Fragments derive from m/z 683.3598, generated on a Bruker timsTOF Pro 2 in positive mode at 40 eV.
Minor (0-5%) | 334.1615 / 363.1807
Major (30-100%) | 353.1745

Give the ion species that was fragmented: [2M+Na]+. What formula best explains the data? C18H23FN4O. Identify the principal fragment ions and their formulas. 353.1745 C18H23FN4NaO+. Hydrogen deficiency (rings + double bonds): 9.
